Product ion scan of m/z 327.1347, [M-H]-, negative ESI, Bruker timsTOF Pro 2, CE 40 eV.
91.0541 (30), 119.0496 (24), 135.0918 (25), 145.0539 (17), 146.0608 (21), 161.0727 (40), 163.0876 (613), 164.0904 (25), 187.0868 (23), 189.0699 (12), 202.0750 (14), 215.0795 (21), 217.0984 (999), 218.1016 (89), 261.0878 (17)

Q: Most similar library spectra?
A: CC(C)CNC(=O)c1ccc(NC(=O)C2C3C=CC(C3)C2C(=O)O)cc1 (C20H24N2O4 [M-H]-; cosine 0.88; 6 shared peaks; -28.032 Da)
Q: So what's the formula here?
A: C18H20N2O4
Q: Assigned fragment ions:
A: 217.0984 C12H13N2O2-, 163.0876 C9H11N2O-, 161.0727 C9H9N2O-
Q: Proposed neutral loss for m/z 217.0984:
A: C6H6O2
Q: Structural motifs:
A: carboxylic acid, amide, benzene ring
Q: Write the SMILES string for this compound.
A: N(C(=O)C1C2C=CC(C2)C1C(=O)O)c1cccc(C(=O)N(C)C)c1
